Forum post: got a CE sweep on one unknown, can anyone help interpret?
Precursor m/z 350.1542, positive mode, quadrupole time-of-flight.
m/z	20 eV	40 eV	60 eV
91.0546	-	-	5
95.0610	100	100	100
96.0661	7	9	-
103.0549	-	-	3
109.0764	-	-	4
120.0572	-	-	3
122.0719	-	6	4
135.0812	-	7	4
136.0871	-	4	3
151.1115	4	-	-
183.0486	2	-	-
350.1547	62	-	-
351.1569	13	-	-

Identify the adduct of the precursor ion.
[M+H]+
Determine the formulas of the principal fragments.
95.0610 C5H7N2+
Which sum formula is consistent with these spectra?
C17H23N3O3S
Elucidated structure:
COc1cc(C)c(S(=O)(=O)N(Cc2nccn2C)C2CC2)cc1C
